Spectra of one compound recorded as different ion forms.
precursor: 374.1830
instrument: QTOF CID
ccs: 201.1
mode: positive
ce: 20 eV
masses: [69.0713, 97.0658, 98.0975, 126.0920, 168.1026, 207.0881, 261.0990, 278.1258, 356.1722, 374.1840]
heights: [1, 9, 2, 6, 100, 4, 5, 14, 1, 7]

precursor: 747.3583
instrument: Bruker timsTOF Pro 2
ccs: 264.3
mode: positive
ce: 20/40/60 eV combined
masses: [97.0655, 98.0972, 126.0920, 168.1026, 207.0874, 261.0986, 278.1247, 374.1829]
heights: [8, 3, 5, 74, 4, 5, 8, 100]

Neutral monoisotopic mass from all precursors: 373.1757 from 374.1830 as [M+H]+, 373.1755 from 747.3583 as [2M+H]+.
- Formula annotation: C18H23N5O4
- Major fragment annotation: from the [2M+H]+ precursor, 374.1829 C18H24N5O4+; 278.1247 C12H16N5O3+; 168.1026 C9H14NO2+; 126.0920 C7H12NO+; 97.0655 C6H9O+
- SMILES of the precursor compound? c1(=O)c2cc(NC(=O)CCNC(=O)C3CCCC3)cnc2n(C)c(=O)n1C
